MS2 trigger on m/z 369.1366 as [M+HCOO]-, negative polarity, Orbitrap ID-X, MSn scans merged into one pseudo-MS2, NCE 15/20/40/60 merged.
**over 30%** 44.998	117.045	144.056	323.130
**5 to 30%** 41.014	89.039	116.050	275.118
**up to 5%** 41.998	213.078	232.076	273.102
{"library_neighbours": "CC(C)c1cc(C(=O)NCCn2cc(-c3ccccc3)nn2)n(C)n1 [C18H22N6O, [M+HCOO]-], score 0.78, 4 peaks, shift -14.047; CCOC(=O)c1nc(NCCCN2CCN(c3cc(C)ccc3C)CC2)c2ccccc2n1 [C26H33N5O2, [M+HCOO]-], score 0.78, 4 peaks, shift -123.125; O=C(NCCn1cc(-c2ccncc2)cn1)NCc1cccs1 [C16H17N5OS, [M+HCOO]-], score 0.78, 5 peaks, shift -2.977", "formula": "C18H17FN4O", "fragments": "323.130 C18H16FN4O-; 144.056 C8H6N3-; 116.050 C8H6N-", "smiles": "Cc1cccc(C(=O)NCCn2cc(-c3ccccc3)nn2)c1F"}
